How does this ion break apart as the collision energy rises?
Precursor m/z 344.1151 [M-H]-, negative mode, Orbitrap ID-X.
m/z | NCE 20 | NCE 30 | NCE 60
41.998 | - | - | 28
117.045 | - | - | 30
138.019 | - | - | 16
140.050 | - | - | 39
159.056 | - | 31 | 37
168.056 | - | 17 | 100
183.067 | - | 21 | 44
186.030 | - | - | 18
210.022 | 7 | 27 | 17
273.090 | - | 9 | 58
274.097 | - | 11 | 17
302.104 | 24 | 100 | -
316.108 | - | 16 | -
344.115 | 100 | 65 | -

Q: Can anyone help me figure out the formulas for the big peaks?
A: 302.104 C17H12N5O-; 186.030 C9H4N3O2-; 183.067 C10H7N4-; 117.045 C7H5N2-; 41.998 CNO-
Q: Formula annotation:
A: C19H15N5O2
Q: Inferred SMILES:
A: CC(=O)Nc1cccc(-c2nc(-c3cccc(-c4ccn[nH]4)c3)no2)c1
Q: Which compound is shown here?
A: N-(3-{3-[3-(1H-PYRAZOL-5-YL)PHENYL]-1,2,4-OXADIAZOL-5-YL}PHENYL)ACETAMIDE
